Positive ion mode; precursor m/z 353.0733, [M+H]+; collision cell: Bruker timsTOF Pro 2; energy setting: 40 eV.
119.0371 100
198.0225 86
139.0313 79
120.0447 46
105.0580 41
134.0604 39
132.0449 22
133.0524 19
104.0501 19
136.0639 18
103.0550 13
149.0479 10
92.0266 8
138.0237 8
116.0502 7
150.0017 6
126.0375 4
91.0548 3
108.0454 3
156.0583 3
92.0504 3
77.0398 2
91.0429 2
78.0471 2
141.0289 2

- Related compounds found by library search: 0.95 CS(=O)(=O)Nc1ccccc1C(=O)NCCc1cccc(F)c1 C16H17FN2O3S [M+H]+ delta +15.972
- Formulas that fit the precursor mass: C24H13ClO (+1.5 ppm), C10H13FN4O9 (-1.8 ppm), C16H17ClN2O3S (+3.4 ppm); 137 CHNOPSFCl formulas within 10 ppm
- Deduce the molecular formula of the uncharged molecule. C16H17ClN2O3S
- Groups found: amide; aniline nitrogen; sulfonamide; benzene ring; aryl chloride
- SMILES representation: CS(=O)(=O)Nc1ccccc1C(=O)NCCc1ccc(Cl)cc1
